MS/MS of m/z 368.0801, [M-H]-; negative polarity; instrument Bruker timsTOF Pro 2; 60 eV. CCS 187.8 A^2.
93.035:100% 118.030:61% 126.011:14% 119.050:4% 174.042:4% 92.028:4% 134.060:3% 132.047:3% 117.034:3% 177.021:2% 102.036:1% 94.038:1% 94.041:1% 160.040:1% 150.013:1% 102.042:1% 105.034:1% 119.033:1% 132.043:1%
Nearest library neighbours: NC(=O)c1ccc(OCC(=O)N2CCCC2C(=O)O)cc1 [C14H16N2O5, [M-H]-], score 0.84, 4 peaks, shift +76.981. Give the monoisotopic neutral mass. 369.0880. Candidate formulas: C9H22ClF2N5O2S2 (+0.6 ppm), C19H16ClN3O3 (-1.7 ppm), C19H16ClF4N (-9.1 ppm); 123 CHNOPSFCl formulas within 10 ppm. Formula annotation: C19H16ClN3O3. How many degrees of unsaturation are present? 13. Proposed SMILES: O=C(Cc1noc2ccccc12)NC1CCN(c2ccc(Cl)cc2)C1=O.
